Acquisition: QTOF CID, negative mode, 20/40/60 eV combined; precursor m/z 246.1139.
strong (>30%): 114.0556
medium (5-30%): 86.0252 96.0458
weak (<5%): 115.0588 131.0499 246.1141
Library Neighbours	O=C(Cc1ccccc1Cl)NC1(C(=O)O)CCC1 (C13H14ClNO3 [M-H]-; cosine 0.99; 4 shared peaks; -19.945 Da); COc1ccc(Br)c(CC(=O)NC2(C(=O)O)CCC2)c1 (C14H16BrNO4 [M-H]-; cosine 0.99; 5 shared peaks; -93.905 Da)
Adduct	[M-H]-
Neutral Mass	247.1208
Candidate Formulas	C14H17NO3 (+1.3 ppm), C11H18FNO4 (-3.3 ppm), C7H14FN7O2 (+7.6 ppm), C12H14FN5 (-8.7 ppm); 9 CHNOPSFCl formulas within 10 ppm
Formula	C14H17NO3
Precursor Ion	C14H16NO3-
Groups	carboxylic acid, amide, benzene ring
Smiles	Cc1ccc(CC(=O)NC2(C(=O)O)CCC2)cc1
